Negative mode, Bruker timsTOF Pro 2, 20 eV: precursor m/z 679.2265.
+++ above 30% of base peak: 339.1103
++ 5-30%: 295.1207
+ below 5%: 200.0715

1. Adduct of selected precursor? [2M-H]-
2. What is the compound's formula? C17H16N4O4
3. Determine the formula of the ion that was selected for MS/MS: C34H31N8O8-
4. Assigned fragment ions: 339.1103 C17H15N4O4-; 295.1207 C16H15N4O2-
5. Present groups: carboxylic acid, amide, benzene ring, furan
6. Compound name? 3-methyl-7-(7-methyl-1-benzofuran-3-carbonyl)-5H,6H,7H,8H-[1,2,4]triazolo[4,3-a]pyrazine-6-carboxylic acid
7. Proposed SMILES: n1nc2n(c1C)CC(C(=O)O)N(C(=O)c1coc3c(C)cccc13)C2
